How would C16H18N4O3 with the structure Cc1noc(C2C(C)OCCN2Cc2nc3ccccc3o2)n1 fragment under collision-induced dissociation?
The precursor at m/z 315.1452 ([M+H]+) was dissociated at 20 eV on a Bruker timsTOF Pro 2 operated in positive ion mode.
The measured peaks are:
Large (> 30 %): 231.114 [C13H15N2O2+]
Medium (5–30 %): 98.060 [C5H8NO+]	99.068	112.076 [C6H10NO+]	134.061 [C8H8NO+]
Collision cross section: 168.6
